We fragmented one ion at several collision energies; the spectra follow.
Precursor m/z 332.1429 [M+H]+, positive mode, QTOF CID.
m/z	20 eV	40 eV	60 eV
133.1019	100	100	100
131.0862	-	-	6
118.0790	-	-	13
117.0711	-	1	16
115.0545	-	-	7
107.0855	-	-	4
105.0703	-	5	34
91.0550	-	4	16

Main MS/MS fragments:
133.1019 C10H13+, 118.0790 C9H10+, 117.0711 C9H9+, 105.0703 C8H9+, 91.0550 C7H7+
What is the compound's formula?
C17H21N3O2S
Annotation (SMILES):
Cc1cc(C)c(CSc2nnc(CN3CCCC3=O)o2)c(C)c1
